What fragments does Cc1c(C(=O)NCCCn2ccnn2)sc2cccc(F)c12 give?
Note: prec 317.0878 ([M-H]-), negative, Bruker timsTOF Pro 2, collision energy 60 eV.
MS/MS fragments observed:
-----
70.9950,5
99.0246,4
101.0393,8
119.0295,26
133.0451,26
145.0122,40
164.0104,36
165.0180,100
-----
